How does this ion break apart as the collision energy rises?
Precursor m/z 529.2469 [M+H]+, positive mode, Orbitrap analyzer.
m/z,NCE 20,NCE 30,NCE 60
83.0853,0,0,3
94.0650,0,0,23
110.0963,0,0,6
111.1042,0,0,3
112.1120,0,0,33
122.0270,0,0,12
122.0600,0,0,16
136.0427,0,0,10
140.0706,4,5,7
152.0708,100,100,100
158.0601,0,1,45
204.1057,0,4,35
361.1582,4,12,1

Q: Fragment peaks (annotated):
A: 361.1582 C19H25N2O3S+; 204.1057 C9H18NO2S+; 158.0601 C10H8NO+; 152.0708 C8H10NO2+; 136.0427 C4H10NO2S+; 122.0600 C7H8NO+; 122.0270 C3H8NO2S+; 112.1120 C7H14N+
Q: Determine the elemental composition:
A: C27H36N4O5S
Q: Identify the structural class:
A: Indolecarboxylic acids and derivatives
Q: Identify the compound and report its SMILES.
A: c1c(C)[nH]c(=O)c(CNC(=O)c2c(C)n(C(C)C3CCN(S(=O)(=O)CC)CC3)c3ccccc23)c1OC
